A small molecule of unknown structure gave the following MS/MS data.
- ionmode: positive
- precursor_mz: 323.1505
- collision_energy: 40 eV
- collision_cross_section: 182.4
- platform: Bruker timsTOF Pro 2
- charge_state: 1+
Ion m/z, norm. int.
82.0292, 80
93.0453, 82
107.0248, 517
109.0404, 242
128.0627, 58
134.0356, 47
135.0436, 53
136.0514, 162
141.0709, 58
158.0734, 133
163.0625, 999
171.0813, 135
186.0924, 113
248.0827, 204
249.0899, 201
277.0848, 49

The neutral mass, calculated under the [M+H]+ assumption, is 323.1505 - 1.0073 = 322.1432 Da.
Candidate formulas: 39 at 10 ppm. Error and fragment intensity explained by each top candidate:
C18H18N4O2 +0.8 ppm, 100%
C15H19FN4O3 -2.8 ppm, 86%
C11H15FN10O +5.6 ppm, 100%
Parsimony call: C18H18N4O2 (+0.8 ppm, RDBE 12) beats C11H15FN10O, which covers the fragments equally but needs more heteroatom kinds.
Assigned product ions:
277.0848 C16H11N3O2+, loss of C2H8N
248.0827 C15H10N3O+, loss of C3H9NO
186.0924 C12H12NO+, loss of C6H7N3O
171.0813 C12H11O+, loss of C6H8N4O
163.0625 C7H7N4O+, loss of C11H12O
141.0709 C11H9+, loss of C7H10N4O2
136.0514 C6H6N3O+, loss of C12H13NO
134.0356 C6H4N3O+, loss of C12H15NO
128.0627 C10H8+, loss of C8H11N4O2
Taken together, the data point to COc1cccc(C2=CCN(c3ncnc4onc(C)c34)CC2)c1 (C18H18N4O2).
